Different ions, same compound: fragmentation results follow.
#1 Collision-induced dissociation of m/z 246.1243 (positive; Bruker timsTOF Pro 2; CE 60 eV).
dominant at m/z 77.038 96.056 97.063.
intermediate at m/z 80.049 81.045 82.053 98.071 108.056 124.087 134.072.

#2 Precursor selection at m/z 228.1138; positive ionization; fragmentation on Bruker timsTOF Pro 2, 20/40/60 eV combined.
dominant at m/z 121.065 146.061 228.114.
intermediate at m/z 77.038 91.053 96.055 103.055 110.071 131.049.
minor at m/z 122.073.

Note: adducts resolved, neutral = 245.1170 from 246.1243 as [M+H]+, 245.1171 from 228.1138 as [M+H-H2O]+.
Formula: C13H15N3O2
Fragments: from the [M+H]+ precursor, 124.087 C6H10N3+; 108.056 C5H6N3+; 96.056 C4H6N3+; 81.045 C4H5N2+; 77.038 C6H5+
Smiles: CC(Oc1ccccc1)C(=O)Nc1ccn(C)n1
